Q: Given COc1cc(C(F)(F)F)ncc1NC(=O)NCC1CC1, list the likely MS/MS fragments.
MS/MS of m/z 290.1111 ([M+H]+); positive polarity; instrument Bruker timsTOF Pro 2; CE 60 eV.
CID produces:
strong (>30%): 130.034 149.035 158.029 173.053 199.032
medium (5-30%): 103.024 134.012 151.025 156.013 178.035 184.008
weak (<5%): 91.031 101.008 114.016 123.056 128.019 131.018 141.027 143.042
Collision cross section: 165.6
